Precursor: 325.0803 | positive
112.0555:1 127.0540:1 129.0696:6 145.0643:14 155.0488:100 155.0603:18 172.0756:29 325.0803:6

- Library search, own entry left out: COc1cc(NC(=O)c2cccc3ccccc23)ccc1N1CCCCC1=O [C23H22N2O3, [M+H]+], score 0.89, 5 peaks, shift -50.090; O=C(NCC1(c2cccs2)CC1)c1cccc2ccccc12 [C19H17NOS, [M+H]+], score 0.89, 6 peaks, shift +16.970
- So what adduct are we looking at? [M+H]+
- Monoisotopic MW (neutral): 324.0733
- Neutral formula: C18H13FN2OS
- Identity: N-[(2-fluorophenyl)carbamothioyl]naphthalene-2-carboxamide
- Inferred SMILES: O=C(NC(=S)Nc1ccccc1F)c1ccc2ccccc2c1
- MS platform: Orbitrap ID-X
- Collision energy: stepped or merged NCE 15/20/60
